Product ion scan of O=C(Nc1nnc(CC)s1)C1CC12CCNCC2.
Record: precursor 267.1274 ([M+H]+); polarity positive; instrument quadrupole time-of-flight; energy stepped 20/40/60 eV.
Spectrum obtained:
75.001:135 77.039:72[C6H5+] 79.054:156[C6H7+] 81.070:251[C6H9+] 109.065:246[C7H9O+] 110.097:132[C7H12N+] 113.017:71[C4H5N2S+] 130.044:999[C4H8N3S+] 138.092:548[C8H12NO+] 142.044:72[C5H8N3S+] 156.023:150[C5H6N3OS+] 238.101:499[C11H16N3OS+] 267.128:457[C12H19N4OS+]
Collision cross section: 160.6
